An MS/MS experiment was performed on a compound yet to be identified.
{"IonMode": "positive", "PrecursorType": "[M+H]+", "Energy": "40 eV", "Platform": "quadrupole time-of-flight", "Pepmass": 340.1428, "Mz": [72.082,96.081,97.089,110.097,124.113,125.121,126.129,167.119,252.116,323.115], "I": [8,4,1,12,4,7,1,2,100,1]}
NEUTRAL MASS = 339.1350
PRECURSOR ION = C16H23ClN3O3+
FRAGMENTS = 252.116 C14H19ClNO+; 110.097 C7H12N+; 72.082 C4H10N+
FORMULA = C16H22ClN3O3
RDBE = 7
GROUPS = amide, tertiary amine, urea, benzene ring, piperidine, aryl chloride
SMILES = CC(C(=O)NC(N)=O)N1CCCC(COc2ccccc2Cl)C1
